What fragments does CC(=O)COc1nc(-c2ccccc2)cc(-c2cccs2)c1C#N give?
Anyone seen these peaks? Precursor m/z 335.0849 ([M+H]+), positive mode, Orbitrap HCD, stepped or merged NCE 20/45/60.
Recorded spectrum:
335.0845 100 C19H15N2O2S+
293.0744 5 C17H13N2OS+
279.0585 88 C16H11N2OS+
266.0633 9 C16H12NOS+
264.0473 5 C16H10NOS+
261.0476 37 C16H9N2S+
57.0332 7 C3H5O+
